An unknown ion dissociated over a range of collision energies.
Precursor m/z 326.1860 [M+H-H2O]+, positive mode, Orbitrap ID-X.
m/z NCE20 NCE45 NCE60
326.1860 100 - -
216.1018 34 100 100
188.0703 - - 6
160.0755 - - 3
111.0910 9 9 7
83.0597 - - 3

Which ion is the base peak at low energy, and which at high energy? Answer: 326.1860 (C19H24N3O2+) and 216.1018 (C13H14NO2+), respectively.
Peak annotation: 216.1018 C13H14NO2+. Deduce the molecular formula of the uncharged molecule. C19H25N3O3. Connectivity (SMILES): CCOC(=O)C1=C(C)NC2=C(C(=O)CCC2)C1c1cnn(CC)c1C.
